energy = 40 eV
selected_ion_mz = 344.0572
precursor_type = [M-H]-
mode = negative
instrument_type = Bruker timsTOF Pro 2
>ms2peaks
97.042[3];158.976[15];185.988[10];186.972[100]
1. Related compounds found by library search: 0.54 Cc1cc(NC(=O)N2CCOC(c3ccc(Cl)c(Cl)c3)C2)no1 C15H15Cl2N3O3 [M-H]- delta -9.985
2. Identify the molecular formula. C14H17Cl2N3O3
3. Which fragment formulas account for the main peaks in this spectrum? 186.972 C8H5Cl2O-, 185.988 C8H6Cl2N-, 158.976 C7H5Cl2-
4. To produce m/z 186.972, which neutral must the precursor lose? C6H11N3O2
5. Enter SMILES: C1(c2ccc(Cl)c(Cl)c2)CN(C(C)C(=O)NC(N)=O)CCO1
